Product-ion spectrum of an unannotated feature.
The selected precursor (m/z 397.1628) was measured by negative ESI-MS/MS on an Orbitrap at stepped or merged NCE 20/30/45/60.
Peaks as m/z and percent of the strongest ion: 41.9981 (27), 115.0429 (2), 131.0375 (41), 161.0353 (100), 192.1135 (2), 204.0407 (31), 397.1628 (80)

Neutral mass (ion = [M-H]-): 397.1628 + 1.0073 = 398.1701 Da.
Mass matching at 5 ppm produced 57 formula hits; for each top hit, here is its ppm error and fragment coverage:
C19H22N6O4 -0.4 ppm, 100%
C14H23ClN10O2 +1.7 ppm, 100%
C13H23N10O3P +2.1 ppm, 100%
C16H23FN6O5 -3.3 ppm, 100%
Equal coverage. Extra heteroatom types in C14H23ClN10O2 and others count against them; C19H22N6O4 stands (-0.4 ppm, RDBE 12).
Peak-by-peak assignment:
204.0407 C9H6N3O3-, loss of C10H15N3O
161.0353 C8H5N2O2-, loss of C11H16N4O2
131.0375 C8H5NO-, loss of C11H16N5O3
41.9981 CNO-, loss of C18H21N5O3; cyanate
Which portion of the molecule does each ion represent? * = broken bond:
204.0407 *NC(=O)c1cc2cccc([N+](=O)[O-])c2[nH]1
161.0353 *c1cc2cccc([N+](=O)[O-])c2[nH]1
All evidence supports C19H22N6O4 with the connectivity Cc1[nH]ncc1CCCNC(=O)CCNC(=O)c1cc2cccc([N+](=O)[O-])c2[nH]1.
